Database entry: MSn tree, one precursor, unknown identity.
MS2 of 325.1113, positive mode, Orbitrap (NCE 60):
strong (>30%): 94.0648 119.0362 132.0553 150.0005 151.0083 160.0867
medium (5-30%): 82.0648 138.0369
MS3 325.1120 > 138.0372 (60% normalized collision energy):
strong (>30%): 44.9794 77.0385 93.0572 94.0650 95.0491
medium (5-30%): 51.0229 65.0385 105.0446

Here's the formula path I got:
C17H17N4OS+ -(C10H9N3O)-> C7H8NS+
Q: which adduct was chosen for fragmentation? [M+H]+
What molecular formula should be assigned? C17H16N4OS
Enter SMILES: c1(NC(=O)c2ccc3nc(C4CC4)cn3n2)ccccc1SC
